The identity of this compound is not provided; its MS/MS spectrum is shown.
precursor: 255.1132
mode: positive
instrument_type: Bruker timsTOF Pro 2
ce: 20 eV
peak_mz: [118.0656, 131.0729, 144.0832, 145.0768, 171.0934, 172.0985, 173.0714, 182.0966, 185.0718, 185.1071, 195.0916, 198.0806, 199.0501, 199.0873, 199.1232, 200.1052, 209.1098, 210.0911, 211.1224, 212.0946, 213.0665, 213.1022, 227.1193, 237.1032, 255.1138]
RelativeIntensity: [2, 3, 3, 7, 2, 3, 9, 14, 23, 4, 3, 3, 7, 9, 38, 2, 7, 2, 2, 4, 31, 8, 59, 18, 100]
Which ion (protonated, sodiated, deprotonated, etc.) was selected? [M+H-CH3OH]+
Exact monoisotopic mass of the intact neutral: 286.1317
Best-matching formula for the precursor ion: C15H15N2O2+
Formula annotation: C16H18N2O3
Anyone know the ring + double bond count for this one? 9
Connectivity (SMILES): COC(=O)c1c(NC(=O)CC2CC2)c2ccccc2n1C
